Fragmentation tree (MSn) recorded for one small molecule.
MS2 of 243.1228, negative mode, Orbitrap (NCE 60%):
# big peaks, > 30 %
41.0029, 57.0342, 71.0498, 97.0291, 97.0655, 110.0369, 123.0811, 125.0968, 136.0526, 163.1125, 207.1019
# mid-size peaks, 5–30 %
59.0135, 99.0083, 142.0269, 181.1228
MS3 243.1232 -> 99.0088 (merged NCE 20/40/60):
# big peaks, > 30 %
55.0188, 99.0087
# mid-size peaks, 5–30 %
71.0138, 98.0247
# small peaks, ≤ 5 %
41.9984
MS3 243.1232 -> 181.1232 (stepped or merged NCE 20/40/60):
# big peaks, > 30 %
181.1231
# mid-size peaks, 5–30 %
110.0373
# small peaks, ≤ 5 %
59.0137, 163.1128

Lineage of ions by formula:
C12H19O5- -(C8H16O2)-> C4H3O3-
C12H19O5- -(CH2O3)-> C11H17O2-
Q: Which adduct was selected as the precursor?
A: [M-H]-
Q: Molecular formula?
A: C12H20O5
Q: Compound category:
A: Keto acids and derivatives / Medium-chain keto acids and derivatives
Q: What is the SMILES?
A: O=C(O)CCCCCCCC(=O)CCC(=O)O
Q: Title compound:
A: 4-Oxododecanedioic acid
Q: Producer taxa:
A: Fusarium fujikuroi
